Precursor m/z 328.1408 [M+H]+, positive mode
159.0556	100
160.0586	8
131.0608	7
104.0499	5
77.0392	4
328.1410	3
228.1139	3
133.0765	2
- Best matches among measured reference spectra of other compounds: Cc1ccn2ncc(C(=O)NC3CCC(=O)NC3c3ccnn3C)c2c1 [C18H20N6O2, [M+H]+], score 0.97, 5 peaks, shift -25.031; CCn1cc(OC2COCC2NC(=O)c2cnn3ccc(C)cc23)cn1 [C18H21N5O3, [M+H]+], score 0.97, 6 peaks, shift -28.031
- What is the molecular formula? C16H17N5O3
- What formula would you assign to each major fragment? 159.0556 C9H7N2O+, 131.0608 C8H7N2+
- Hydrogen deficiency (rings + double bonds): 11
- Can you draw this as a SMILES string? Cc1ccn2ncc(C(=O)NC3COCC3Oc3cn[nH]c3)c2c1
- Which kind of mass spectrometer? Bruker timsTOF Pro 2
- Collision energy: 20/40/60 eV combined
- Collision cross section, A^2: 174.2
